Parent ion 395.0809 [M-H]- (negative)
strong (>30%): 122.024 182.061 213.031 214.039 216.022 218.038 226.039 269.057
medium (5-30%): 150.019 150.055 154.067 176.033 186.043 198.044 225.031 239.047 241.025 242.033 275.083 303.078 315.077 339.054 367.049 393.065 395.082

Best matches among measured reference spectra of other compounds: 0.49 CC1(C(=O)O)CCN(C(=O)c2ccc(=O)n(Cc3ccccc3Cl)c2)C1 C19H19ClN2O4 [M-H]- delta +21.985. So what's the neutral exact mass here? 396.0877. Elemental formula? C21H17ClN2O4. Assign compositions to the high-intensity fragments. 216.022 C12H7ClNO-; 182.061 C12H8NO-; 122.024 C6H4NO2-. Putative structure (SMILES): O=C(Nc1cccc2c1OCCO2)c1ccc(=O)n(Cc2ccccc2Cl)c1. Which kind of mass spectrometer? Bruker timsTOF Pro 2. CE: 40 eV. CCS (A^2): 200.4.
